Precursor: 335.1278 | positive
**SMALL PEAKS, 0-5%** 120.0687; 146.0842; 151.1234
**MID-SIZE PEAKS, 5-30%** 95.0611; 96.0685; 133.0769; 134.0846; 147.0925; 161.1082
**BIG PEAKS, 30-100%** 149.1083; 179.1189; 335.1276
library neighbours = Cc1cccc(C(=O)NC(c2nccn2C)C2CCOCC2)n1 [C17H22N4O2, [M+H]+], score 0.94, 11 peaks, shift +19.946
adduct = [M+H]+
neutral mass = 334.1197
formula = C16H19ClN4O2
smiles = Cn1ccnc1C(NC(=O)c1ccc(Cl)cn1)C1CCOCC1
instrument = Bruker timsTOF Pro 2
collision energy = 20/40/60 eV combined
ccs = 179.9
